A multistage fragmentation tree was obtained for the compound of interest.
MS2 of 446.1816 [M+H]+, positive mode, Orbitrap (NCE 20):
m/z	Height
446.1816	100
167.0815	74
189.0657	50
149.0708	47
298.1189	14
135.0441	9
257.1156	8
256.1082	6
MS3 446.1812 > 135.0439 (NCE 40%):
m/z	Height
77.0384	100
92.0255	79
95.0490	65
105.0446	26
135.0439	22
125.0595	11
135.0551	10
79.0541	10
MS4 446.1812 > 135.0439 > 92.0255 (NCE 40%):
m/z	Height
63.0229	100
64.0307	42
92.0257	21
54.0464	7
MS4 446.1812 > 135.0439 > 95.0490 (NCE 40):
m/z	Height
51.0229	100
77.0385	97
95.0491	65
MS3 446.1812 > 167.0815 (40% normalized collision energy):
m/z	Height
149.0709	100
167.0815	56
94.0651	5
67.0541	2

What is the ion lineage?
C24H24N5O4+ -(C16H17N5O2)-> C8H7O2+ -(C2H3O)-> C6H4O+
C24H24N5O4+ -(C16H17N5O2)-> C8H7O2+ -(C2O)-> C6H7O+
Formula	C24H23N5O4
Smiles	COc1ccc(-c2nnc(COc3ccc(NC(=O)c4n[nH]c5c4CCCC5)cc3)o2)cc1
